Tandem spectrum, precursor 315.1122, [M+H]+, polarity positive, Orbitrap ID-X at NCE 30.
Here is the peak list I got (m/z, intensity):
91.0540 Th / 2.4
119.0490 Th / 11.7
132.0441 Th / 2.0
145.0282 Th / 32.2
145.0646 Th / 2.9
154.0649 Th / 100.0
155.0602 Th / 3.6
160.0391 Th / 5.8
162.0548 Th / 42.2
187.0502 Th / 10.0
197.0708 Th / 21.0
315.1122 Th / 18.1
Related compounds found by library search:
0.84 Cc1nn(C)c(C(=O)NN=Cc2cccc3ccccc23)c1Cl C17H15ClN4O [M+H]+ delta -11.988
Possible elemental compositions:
C10H12F2N8O2 (-0.7 ppm), C11H20ClFN2O5 (+1.4 ppm), C20H14N2O2 (-1.9 ppm), C10H20FN2O6P (+2.0 ppm), C13H19FN4S2 (+4.5 ppm); 25 CHNOPSFCl formulas within 5 ppm
State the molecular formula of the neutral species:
C20H14N2O2
PRECURSOR_FORMULA:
C20H15N2O2+
Structurally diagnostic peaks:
91.0540 = benzyl/tropylium
Functional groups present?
amide, benzene ring, furan
Proposed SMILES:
O=C(NN=Cc1cccc2ccccc12)c1cc2ccccc2o1
Molecule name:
N'-(1-naphthylmethylene)-1-benzofuran-2-carbohydrazide
